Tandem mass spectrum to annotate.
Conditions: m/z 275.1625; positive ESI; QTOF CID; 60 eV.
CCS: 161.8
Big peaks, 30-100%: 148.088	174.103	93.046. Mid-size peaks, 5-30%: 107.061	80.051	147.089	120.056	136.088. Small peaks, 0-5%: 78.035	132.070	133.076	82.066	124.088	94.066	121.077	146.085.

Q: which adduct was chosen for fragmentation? [M+H]+. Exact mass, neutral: 274.1542. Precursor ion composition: C13H19N6O+. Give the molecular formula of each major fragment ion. 174.103 C10H12N3+; 148.088 C8H10N3+; 93.046 C5H5N2+. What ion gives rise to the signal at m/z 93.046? C5H5N2+. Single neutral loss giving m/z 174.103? C3H7N3O. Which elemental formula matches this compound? C13H18N6O. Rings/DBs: 8. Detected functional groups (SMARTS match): methoxy, aniline nitrogen, pyrrolidine, pyrimidine. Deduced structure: COC1CC(c2ncn[nH]2)N(c2ncc(C)c(C)n2)C1.
